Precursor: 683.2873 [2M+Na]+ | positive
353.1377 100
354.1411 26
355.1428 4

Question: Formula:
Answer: C20H18N4O
Question: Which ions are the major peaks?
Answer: 353.1377 C20H18N4NaO+
Question: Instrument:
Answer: Bruker timsTOF Pro 2
Question: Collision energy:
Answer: stepped 20/40/60 eV
Question: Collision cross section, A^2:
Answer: 251.6
